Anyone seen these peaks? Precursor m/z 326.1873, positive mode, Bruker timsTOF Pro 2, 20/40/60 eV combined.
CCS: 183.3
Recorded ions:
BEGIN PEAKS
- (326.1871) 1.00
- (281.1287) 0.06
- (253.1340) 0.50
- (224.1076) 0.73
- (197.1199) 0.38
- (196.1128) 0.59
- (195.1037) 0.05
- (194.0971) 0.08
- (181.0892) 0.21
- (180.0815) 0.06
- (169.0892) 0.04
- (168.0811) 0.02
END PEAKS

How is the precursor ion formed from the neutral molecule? [M+H]+. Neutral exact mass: 325.1790. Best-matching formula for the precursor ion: C19H24N3O2+. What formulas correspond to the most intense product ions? 281.1287 C17H17N2O2+, 253.1340 C16H17N2O+, 224.1076 C15H14NO+, 197.1199 C14H15N+, 196.1128 C14H14N+, 194.0971 C14H12N+, 181.0892 C13H11N+, 180.0815 C13H10N+. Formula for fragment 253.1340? C16H17N2O+. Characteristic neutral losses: C2H7N (dimethylamine or ethylamine) to 281.1287. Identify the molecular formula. C19H23N3O2. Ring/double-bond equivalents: 10. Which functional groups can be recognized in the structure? amide, benzene ring, pyridine. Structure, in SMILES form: CCNC(=O)CNC(=O)c1c2c(nc3ccc(C)cc13)CCCC2.
